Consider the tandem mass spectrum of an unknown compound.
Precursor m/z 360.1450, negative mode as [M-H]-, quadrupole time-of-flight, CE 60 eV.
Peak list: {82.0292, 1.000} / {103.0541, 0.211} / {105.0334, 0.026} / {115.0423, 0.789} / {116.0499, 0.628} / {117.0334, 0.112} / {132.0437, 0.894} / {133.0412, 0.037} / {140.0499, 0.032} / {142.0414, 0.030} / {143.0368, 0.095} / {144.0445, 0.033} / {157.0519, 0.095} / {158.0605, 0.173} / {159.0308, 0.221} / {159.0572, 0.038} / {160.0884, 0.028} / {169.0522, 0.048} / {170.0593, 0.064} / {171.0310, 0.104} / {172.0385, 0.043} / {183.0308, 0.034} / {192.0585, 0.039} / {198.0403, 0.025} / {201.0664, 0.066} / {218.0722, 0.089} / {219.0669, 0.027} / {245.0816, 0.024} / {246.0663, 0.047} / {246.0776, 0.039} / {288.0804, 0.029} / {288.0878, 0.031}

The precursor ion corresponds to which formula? C20H18N5O2-
Top-ranked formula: C20H19N5O2
DBE: 14
Structure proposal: Cc1onc(-c2ccccc2)c1C(=O)Nc1cnc2c(cnn2C(C)C)c1
Compound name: 5-methyl-3-phenyl-N-[1-(propan-2-yl)-1H-pyrazolo[3,4-b]pyridin-5-yl]-1,2-oxazole-4-carboxamide
